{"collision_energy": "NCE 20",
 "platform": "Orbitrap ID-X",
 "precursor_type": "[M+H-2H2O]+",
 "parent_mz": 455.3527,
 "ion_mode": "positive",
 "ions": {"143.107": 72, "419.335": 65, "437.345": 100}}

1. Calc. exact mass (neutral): 490.3658
2. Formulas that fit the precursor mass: C23H50N6O3S (+0.1 ppm), C21H44F2N10O (-0.4 ppm), C30H50O5 (+1.5 ppm), C25H51ClN4O3 (+3.2 ppm); 21 CHNOPSFCl formulas within 5 ppm
3. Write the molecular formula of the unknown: C30H50O5
4. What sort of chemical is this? Prenol lipids / Terpene glycosides
5. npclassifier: Terpenoids; Triterpenoids
6. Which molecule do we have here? Cycloastragenol
7. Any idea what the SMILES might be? CC(C)(O)C1CCC(C)(C2C(O)CC3(C)C4CC(O)C5C(C)(C)C(O)CCC56CC46CCC23C)O1
